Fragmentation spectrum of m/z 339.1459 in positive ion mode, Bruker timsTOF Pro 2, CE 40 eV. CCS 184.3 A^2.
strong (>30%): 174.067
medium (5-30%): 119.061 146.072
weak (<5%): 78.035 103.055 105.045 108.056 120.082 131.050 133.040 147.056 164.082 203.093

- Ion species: [M+H]+
- Precursor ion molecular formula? C18H19N4O3+
- Annotated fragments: 203.093 C10H11N4O+, 174.067 C9H8N3O+, 146.072 C8H8N3+
- m/z 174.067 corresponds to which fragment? C9H8N3O+
- Neutral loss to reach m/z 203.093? C8H8O2
- Molecular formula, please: C18H18N4O3
- rdbe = 12
- Can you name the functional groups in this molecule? carboxylic acid, amide, benzene ring, pyrazole, pyrimidine
- Putative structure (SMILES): Cc1cc2ncc(C(=O)NCC(C(=O)O)c3ccccc3)c(C)n2n1
